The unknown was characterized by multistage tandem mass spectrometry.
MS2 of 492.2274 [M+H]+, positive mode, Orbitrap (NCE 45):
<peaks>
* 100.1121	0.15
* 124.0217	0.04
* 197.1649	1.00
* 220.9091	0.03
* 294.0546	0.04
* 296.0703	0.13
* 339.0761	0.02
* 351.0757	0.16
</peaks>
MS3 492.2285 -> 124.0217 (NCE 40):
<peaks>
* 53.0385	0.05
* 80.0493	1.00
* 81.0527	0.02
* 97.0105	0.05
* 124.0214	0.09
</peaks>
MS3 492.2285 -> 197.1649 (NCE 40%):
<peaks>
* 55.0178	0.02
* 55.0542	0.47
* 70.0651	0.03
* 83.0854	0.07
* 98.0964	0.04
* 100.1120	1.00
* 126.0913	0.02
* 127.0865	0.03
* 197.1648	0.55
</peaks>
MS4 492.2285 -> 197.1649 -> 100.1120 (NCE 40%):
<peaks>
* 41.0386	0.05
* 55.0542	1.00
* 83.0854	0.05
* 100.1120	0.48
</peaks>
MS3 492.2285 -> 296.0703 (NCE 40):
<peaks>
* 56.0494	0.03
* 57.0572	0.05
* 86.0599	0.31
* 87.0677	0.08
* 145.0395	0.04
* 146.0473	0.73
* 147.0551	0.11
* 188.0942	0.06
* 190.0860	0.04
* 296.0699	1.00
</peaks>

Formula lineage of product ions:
C23H34N5O5S+ -(C17H28N4O5)-> C6H6NS+
C23H34N5O5S+ -(C12H13N3O4S)-> C11H21N2O+ -(C5H7NO)-> C6H14N+
1. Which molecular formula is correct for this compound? C23H33N5O5S
2. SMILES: CC(CCNC(=O)c1nnc(-c2ccc(S(=O)(=O)N3CCOCC3)cc2)o1)N1CCCCCC1
3. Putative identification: N-[3-(AZEPAN-1-YL)BUTYL]-5-[4-(MORPHOLINE-4-SULFONYL)PHENYL]-1,3,4-OXADIAZOLE-2-CARBOXAMIDE
